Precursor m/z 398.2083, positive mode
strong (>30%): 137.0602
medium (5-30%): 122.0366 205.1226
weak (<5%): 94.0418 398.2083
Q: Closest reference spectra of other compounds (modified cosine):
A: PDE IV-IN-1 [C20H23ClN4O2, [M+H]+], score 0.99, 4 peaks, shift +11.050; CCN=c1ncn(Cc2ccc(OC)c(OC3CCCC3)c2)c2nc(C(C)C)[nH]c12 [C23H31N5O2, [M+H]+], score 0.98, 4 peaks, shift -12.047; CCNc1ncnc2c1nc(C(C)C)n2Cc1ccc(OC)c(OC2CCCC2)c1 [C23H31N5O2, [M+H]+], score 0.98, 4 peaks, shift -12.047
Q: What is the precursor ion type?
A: [M+H]+
Q: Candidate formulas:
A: C22H27N3O4 (+2.2 ppm), C21H32ClNO4 (-2.4 ppm), C16H29F2N3O6 (-3.6 ppm), C27H27NO2 (-7.9 ppm), C20H26F3N3O2 (+8.3 ppm); 72 CHNOPSFCl formulas within 10 ppm
Q: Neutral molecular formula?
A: C22H27N3O4
Q: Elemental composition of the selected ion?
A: C22H28N3O4+
Q: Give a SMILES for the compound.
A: N(Cc1ccc(OC2CCCC2)c(OC)c1)C(=O)c1ncoc1C1C2CNC1C2
Q: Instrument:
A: Bruker timsTOF Pro 2
Q: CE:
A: 20/40/60 eV combined
Q: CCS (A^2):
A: 193.2
